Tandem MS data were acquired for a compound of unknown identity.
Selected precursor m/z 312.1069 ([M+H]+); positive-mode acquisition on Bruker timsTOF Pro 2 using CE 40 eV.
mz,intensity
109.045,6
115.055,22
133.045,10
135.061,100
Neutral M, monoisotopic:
311.0991
Which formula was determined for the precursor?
C15H19FNO3S+
Identify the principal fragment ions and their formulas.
135.061 C9H8F+; 133.045 C9H6F+; 115.055 C9H7+; 109.045 C7H6F+
Candidate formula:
C15H18FNO3S
Double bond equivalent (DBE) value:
7
Moieties:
amide, benzene ring, aryl fluoride
Structure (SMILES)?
O=C(NCC1CCS(=O)(=O)C1)C1(c2ccc(F)cc2)CC1
